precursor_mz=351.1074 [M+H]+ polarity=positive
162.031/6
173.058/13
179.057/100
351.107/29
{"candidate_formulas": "C16H13F3N4O2 (+3.0 ppm), C9H21F2N4O4PS (+3.4 ppm), C19H12F2N4O (+6.3 ppm); 107 CHNOPSFCl formulas within 10 ppm", "formula": "C16H13F3N4O2", "rdbe": "11", "smiles": "c1(C(F)(F)F)cccc(C(C)NC(=O)c2cccn3c(=O)[nH]nc23)c1", "instrument": "Bruker timsTOF Pro 2", "collision_energy": "20 eV", "ccs": "184.0"}
